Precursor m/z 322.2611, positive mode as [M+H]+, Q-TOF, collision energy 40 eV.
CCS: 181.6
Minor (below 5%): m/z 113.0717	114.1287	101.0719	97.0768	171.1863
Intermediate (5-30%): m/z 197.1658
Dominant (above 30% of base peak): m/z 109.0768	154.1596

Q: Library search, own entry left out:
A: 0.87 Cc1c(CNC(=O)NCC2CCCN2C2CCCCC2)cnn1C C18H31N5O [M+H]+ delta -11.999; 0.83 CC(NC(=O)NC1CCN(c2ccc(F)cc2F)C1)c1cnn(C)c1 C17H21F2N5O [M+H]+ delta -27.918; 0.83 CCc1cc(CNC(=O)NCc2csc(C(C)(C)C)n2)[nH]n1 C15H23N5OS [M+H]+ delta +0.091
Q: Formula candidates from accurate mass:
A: C14H32FN5O2 (-0.6 ppm), C17H31N5O (+3.0 ppm), C14H35N5OS (-7.5 ppm); 6 CHNOPSFCl formulas within 10 ppm
Q: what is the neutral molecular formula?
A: C17H31N5O
Q: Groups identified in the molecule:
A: tertiary amine; urea; piperidine; pyrazole
Q: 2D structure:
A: Cc1c(CNC(=O)NC(C)CN2CC(C)CC(C)C2)cnn1C
